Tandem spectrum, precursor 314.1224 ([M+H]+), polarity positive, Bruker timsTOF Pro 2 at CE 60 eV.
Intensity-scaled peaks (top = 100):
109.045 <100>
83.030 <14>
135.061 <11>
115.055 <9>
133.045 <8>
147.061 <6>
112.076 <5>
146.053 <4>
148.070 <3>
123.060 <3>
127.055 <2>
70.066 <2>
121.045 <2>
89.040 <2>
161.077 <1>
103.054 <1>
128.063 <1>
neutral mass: 313.1148
candidate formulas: C15H20FNO3S (+1.1 ppm), C13H22F3NS2 (+1.7 ppm), C15H18ClF2N3 (-1.9 ppm), C14H23Cl2F2N (-7.8 ppm); 38 CHNOPSFCl formulas within 10 ppm
formula: C15H20FNO3S
fragments: 147.061 C10H8F+; 135.061 C9H8F+; 133.045 C9H6F+; 115.055 C9H7+; 109.045 C7H6F+
groups: amide; sulfone; benzene ring; pyrrolidine; aryl fluoride
smiles: CCS(=O)(=O)CC(=O)N1CCCC1Cc1ccc(F)cc1
